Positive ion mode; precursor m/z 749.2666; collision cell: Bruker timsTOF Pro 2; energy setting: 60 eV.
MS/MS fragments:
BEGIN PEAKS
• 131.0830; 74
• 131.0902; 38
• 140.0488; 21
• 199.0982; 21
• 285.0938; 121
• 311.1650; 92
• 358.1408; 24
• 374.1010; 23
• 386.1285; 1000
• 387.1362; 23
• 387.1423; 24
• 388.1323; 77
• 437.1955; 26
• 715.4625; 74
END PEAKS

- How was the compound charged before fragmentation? [2M+Na]+
- Calc. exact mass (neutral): 363.1383
- Based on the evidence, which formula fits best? C21H18FN3O2
- IHD? 14
- Translate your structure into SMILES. Cc1ccc2c(c1)CCC2NC(=O)c1ccc(=O)n(-c2ccc(F)cc2)n1
